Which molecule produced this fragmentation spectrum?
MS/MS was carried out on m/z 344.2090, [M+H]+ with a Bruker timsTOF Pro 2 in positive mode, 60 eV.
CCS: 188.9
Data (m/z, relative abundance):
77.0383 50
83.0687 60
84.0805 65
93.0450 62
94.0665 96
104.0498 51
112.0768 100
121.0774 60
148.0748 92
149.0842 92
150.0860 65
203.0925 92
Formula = C18H25N5O2
Smiles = Cc1n[nH]c2ncc(NC(=O)C3CCN(C(=O)C(C)(C)C)CC3)cc12
